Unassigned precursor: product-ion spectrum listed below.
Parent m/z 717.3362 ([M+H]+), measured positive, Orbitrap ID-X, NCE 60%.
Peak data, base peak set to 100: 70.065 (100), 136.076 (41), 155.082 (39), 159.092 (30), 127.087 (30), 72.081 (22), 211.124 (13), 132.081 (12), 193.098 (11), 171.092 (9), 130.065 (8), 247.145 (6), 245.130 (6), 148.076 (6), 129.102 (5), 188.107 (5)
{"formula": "C36H44N8O8", "smiles": "C(C)(C)C1NC(=O)CNC(=O)C2CCCN2C(=O)C(Cc2c[nH]c3ccccc23)NC(=O)CNC(=O)C(Cc2ccc(O)cc2)NC(=O)CNC1=O", "name": "Cyclo(glycyltryptophylprolylglycylvalylglycyltyrosyl)"}
